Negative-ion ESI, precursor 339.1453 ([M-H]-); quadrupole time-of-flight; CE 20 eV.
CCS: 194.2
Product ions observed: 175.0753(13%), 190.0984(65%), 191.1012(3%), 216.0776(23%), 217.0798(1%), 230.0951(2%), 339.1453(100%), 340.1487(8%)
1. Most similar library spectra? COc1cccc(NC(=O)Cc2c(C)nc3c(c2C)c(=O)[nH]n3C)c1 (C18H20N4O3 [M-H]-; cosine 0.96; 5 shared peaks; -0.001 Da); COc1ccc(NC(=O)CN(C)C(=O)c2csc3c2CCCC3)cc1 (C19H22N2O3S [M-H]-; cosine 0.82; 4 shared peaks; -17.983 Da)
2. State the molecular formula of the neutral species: C18H20N4O3
3. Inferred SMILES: COc1ccccc1NC(=O)Cc1c(C)nc2c(c1C)c(=O)[nH]n2C
4. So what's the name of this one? N-(2-methoxyphenyl)-2-{1,4,6-trimethyl-3-oxo-1H,2H,3H-pyrazolo[3,4-b]pyridin-5-yl}acetamide
